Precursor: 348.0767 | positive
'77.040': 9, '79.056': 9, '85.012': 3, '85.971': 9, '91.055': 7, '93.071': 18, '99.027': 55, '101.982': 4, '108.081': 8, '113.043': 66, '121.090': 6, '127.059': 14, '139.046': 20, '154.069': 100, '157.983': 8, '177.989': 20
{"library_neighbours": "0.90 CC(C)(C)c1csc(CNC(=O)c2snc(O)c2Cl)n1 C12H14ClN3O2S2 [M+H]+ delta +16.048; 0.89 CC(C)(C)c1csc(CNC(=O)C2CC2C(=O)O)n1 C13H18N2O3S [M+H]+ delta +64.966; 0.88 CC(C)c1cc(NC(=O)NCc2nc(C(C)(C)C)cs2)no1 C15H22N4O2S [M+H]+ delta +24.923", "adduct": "[M+H]+", "formula": "C12H15F2N5OS2", "fragments": "177.989 C4H2F2N3OS+, 157.983 C4HFN3OS+", "smiles": "CC(C)(C)c1csc(CNC(=O)Nc2nnc(C(F)F)s2)n1", "instrument": "Bruker timsTOF Pro 2", "collision_energy": "60 eV", "ccs": "176.9"}
